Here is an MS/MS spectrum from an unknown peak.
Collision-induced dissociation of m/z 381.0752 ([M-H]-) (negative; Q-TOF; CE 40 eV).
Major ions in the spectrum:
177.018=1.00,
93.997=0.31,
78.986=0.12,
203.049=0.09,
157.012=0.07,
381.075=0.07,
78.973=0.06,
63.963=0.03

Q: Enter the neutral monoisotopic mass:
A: 382.0821
Q: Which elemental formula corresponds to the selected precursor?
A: C17H18FN2O3S2-
Q: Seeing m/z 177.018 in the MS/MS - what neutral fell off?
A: C7H12N2O3S
Q: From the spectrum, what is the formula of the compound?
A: C17H19FN2O3S2
Q: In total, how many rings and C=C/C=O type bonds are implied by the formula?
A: 9
Q: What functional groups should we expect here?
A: amide, sulfonamide, benzene ring, piperidine, thiophene, aryl fluoride
Q: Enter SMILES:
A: CS(=O)(=O)NC1CCCN(C(=O)c2ccc(-c3ccccc3F)s2)C1
